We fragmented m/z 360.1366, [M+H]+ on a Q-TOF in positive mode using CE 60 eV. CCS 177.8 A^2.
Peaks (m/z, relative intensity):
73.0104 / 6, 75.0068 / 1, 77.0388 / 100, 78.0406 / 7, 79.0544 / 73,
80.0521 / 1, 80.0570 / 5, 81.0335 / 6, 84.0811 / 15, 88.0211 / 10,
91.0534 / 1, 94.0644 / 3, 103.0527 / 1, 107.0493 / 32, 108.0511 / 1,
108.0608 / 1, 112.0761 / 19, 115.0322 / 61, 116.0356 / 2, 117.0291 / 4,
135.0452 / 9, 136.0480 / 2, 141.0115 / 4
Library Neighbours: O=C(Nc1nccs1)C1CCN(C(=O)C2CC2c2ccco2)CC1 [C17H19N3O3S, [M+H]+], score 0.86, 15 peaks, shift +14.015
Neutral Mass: 359.1304
Formula: C18H21N3O3S
Fragments: 135.0452 C8H7O2+, 115.0322 C4H7N2S+, 112.0761 C6H10NO+, 107.0493 C7H7O+, 84.0811 C5H10N+, 81.0335 C5H5O+, 79.0544 C6H7+, 77.0388 C6H5+
Smiles: C1CN(C(=O)C2CC2c2ccco2)CCC1C(=O)Nc1nc(C)cs1
